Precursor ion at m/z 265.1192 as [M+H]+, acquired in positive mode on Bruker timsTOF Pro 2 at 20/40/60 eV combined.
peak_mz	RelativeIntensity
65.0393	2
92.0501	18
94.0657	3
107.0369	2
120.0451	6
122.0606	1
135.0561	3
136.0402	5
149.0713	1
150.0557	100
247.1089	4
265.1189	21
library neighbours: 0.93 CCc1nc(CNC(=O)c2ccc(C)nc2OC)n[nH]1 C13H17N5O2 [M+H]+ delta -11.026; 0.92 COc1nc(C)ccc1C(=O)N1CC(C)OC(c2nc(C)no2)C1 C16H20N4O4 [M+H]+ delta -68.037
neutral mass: 264.1110
formula: C13H16N2O4
precursor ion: C13H17N2O4+
rdbe: 7
groups: carboxylic acid, amide, methoxy, pyridine
smiles: c1cc(C)nc(OC)c1C(=O)NC1CC(C(=O)O)C1
